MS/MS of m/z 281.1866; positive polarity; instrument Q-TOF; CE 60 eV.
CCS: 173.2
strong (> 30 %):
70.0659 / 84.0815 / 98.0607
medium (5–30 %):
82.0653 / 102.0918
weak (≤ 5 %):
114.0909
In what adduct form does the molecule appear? [M+H]+
State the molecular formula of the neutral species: C15H24N2O3
In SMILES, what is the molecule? O=C1CCCC(C(=O)N2CCC(OCC3CC3)CC2)N1
